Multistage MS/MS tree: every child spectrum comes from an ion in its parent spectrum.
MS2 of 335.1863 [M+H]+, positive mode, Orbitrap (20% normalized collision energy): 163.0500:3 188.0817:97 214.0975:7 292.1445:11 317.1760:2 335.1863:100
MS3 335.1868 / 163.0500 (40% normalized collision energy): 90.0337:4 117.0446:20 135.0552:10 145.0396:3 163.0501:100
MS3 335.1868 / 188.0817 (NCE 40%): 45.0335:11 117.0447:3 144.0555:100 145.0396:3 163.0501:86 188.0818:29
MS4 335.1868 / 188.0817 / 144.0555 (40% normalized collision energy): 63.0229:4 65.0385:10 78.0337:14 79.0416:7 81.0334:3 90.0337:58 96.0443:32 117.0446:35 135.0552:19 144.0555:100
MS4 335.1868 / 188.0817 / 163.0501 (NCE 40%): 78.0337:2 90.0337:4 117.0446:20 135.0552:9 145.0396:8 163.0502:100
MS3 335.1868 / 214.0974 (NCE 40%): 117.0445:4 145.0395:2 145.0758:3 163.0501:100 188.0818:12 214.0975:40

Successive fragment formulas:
C20H23N4O+, minus C10H13N gives C10H10N3O+, minus C2H4O gives C8H6N3+
C20H23N4O+, minus C8H11N gives C12H12N3O+
Q: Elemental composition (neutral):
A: C20H22N4O
Q: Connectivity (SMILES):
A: Cc1ccc(C)c(N2CCN(C(=O)c3cn4ccccc4n3)CC2)c1
Q: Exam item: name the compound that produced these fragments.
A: 1-(2,5-DIMETHYLPHENYL)-4-{IMIDAZO[1,2-A]PYRIDINE-2-CARBONYL}PIPERAZINE
